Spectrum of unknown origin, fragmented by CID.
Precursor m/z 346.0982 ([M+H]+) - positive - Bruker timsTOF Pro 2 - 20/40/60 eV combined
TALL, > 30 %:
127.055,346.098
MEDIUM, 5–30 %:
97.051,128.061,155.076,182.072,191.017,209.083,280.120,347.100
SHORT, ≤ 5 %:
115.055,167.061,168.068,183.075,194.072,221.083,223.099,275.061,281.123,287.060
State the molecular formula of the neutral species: C15H15N5O3S. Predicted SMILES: CNC(=O)Cn1cnc(NS(=O)(=O)c2ccc3ccccc3c2)n1.
